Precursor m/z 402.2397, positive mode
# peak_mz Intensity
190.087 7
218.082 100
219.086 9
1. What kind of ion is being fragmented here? [M+H]+
2. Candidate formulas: C15H37ClN5O3P (+0.4 ppm), C23H27N7 (-0.9 ppm), C14H33ClFN7O3 (+1.7 ppm), C22H31N3O4 (+2.4 ppm), C18H33FN5O2P (-7.9 ppm); 58 CHNOPSFCl formulas within 10 ppm
3. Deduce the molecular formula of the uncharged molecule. C22H31N3O4
4. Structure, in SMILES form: O=C(Nc1cccc(C(=O)N2CCC(CN3CCOCC3)CC2)c1)C1CCCO1
5. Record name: N-(3-{4-[(morpholin-4-yl)methyl]piperidine-1-carbonyl}phenyl)oxolane-2-carboxamide
6. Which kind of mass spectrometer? Bruker timsTOF Pro 2
7. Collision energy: 40 eV
8. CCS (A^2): 195.9
